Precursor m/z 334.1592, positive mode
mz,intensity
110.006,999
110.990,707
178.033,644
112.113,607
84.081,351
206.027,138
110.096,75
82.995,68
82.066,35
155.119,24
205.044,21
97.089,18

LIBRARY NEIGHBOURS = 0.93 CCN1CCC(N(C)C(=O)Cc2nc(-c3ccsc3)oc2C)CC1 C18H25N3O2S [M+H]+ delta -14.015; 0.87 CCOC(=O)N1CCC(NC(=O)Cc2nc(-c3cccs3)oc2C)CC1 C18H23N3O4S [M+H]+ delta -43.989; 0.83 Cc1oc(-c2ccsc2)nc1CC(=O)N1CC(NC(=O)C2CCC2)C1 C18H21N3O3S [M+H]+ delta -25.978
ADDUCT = [M+H]+
NEUTRAL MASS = 333.1511
CANDIDATE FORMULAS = C17H23N3O2S (+2.5 ppm), C19H24ClNO2 (+7.1 ppm), C17H20FN3O3 (+9.2 ppm); 48 CHNOPSFCl formulas within 10 ppm
FORMULA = C17H23N3O2S
GROUPS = amide, tertiary amine, piperidine, thiophene
SMILES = CCN1CCC(NC(=O)Cc2nc(-c3ccsc3)oc2C)CC1
NAME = N-(1-ethylpiperidin-4-yl)-2-[5-methyl-2-(thiophen-3-yl)-1,3-oxazol-4-yl]acetamide
INSTRUMENT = Bruker timsTOF Pro 2
COLLISION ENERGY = 60 eV
CCS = 182.8
